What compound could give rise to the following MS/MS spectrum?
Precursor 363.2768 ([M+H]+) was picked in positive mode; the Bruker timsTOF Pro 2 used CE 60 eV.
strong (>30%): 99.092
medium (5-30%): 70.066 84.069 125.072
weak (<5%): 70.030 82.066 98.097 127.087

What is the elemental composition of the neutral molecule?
C20H34N4O2
What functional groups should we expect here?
amide, tertiary amine, urea, piperidine, piperazine
Molecular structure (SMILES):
O=C(CN1CCN(C(=O)NCCC2=CCCCC2)CC1)N1CCCCC1
